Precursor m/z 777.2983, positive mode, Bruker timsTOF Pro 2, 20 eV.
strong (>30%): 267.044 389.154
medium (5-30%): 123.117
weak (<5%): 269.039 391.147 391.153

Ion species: [2M+H]+. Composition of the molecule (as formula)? C20H24N2O4S. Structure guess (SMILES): CC(NS(=O)(=O)c1ccc(NC(=O)c2ccco2)cc1)C1CC2CCC1C2.
